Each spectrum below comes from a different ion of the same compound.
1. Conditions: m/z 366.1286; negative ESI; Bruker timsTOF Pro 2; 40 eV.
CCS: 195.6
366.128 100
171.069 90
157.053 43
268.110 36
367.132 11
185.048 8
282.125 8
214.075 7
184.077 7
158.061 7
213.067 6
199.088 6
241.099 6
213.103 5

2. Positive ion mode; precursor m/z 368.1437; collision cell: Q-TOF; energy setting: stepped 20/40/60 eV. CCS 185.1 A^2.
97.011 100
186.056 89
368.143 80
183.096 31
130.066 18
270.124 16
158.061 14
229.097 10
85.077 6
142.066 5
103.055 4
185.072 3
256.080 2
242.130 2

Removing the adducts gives 367.1359 from 366.1286 as [M-H]-; 367.1364 from 368.1437 as [M+H]+.
Formula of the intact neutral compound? C20H21N3O2S. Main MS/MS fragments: from the [M-H]- precursor, 282.125 C16H16N3O2-; 268.110 C15H14N3O2-; 185.048 C11H7NO2-; 171.069 C11H9NO-; 157.053 C10H7NO-. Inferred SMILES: Cc1cccc2c(O)c(C(=O)N3CCN(Cc4cccs4)CC3)cnc12.
